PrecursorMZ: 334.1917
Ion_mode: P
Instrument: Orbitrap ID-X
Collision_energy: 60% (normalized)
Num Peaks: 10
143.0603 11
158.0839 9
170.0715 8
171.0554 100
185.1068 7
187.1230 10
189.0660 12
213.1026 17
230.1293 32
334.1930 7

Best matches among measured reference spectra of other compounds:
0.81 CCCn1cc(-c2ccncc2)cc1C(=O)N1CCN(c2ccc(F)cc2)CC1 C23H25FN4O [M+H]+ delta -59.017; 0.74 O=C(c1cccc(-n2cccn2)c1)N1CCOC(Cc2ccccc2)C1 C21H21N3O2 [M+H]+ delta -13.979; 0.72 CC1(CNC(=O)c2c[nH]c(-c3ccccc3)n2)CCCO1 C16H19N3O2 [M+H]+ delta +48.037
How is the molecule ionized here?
[M+H]+
Formula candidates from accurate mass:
C21H23N3O (+0.9 ppm), C10H26ClF2N7O (-3.4 ppm), C19H28NO2P (-4.0 ppm); 14 CHNOPSFCl formulas within 5 ppm
Assigned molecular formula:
C21H23N3O
Formula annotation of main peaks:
230.1293 C13H16N3O+; 213.1026 C13H13N2O+; 187.1230 C12H15N2+; 185.1068 C12H13N2+; 171.0554 C10H7N2O+; 170.0715 C10H8N3+; 158.0839 C10H10N2+; 143.0603 C9H7N2+
Structure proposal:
CCCn1cc(-c2ccncc2)cc1C(=O)NC(C)c1ccccc1
State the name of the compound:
N-(1-PHENYLETHYL)-1-PROPYL-4-(PYRIDIN-4-YL)-1H-PYRROLE-2-CARBOXAMIDE
